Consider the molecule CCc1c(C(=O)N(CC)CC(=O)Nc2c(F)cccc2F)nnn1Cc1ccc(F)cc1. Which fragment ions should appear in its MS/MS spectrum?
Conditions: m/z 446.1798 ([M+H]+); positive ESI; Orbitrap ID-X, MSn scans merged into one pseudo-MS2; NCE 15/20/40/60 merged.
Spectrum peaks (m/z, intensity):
strong (>30%): 109.0447 289.1458 317.1406
medium (5-30%): 57.0135 83.0291 232.0880 250.0985
weak (<5%): 59.0291 63.0229
